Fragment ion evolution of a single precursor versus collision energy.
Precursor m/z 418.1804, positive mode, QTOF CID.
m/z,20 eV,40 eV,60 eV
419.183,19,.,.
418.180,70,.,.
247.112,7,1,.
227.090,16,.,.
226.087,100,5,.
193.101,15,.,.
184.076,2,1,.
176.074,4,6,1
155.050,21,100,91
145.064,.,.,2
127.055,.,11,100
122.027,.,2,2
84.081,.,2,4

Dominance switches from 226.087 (C14H12NO2+) to 127.055 (C10H7+) across the collision energy range.
Question: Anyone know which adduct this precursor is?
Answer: [M+H]+
Question: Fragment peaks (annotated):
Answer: 226.087 C14H12NO2+, 155.050 C11H7O+, 127.055 C10H7+
Question: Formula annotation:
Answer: C21H27N3O4S
Question: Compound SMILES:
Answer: CCS(=O)(=O)N1CCC(NC(=O)CCNC(=O)c2ccc3ccccc3c2)CC1
